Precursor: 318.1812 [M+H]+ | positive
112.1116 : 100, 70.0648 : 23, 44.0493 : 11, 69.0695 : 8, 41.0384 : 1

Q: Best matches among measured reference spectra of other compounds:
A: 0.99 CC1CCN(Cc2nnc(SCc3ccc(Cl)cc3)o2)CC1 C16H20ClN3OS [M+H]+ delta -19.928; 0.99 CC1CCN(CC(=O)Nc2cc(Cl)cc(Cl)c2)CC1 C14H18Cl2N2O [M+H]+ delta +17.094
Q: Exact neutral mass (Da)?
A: 317.1739
Q: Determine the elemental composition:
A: C17H23N3O3
Q: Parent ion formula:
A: C17H24N3O3+
Q: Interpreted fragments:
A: 112.1116 C7H14N+, 70.0648 C4H8N+, 44.0493 C2H6N+
Q: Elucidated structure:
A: COc1ccc(-c2noc(CN3CCC(C)CC3)n2)cc1OC
Q: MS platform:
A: Orbitrap ID-X
Q: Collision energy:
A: NCE 60
